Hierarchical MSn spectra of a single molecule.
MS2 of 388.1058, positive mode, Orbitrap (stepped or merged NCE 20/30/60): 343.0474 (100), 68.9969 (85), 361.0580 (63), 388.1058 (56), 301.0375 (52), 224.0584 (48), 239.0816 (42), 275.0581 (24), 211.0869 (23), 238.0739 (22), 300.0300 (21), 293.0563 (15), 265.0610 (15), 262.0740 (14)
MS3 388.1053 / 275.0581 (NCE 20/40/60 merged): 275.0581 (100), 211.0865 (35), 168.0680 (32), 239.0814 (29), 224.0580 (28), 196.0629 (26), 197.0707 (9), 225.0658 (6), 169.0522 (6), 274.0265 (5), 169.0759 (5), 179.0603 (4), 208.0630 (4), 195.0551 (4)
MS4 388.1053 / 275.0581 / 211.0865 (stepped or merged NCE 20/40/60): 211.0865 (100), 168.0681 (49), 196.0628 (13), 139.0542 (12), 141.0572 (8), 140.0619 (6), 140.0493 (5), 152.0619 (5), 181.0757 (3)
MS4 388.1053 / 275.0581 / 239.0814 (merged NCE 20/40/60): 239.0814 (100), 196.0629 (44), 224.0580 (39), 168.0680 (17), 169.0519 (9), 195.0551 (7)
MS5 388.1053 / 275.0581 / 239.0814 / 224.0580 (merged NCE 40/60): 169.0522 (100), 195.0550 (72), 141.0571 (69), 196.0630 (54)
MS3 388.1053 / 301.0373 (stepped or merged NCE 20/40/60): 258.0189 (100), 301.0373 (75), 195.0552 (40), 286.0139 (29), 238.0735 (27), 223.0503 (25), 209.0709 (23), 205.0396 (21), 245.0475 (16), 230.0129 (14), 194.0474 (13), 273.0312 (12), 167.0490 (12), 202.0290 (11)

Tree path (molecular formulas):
C19H19ClN3O4+, minus C5H7NO2 gives C14H12ClN2O2+, minus ClH gives C14H11N2O2+, minus CH3 gives C13H8N2O2+
C19H19ClN3O4+, minus C4H9NO gives C15H10ClN2O3+
Q: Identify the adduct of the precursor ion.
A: [M+H]+
Q: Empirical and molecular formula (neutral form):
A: C19H18ClN3O4
Q: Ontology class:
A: Organoheterocyclic compounds > Azoles > Pyrazoles
Q: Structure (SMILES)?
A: CCNC(=O)c1[nH]nc(-c2cc(Cl)c(O)cc2O)c1-c1ccc(OC)cc1
